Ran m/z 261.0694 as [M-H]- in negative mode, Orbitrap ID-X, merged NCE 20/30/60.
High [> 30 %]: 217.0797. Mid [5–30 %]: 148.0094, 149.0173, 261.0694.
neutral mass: 262.0776
candidate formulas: C10H12F2N2O4 (+0.6 ppm), C10H18ClF3S (-1.2 ppm), C12H16ClFO3 (-2.0 ppm), C13H14N2O2S (-3.5 ppm), C5H16ClFN6OS (-4.6 ppm); 16 CHNOPSFCl formulas within 5 ppm
formula: C13H14N2O2S
groups: carboxylic acid, benzene ring, piperidine, thiazole
smiles: O=C(O)C1CCCN(c2nc3ccccc3s2)C1
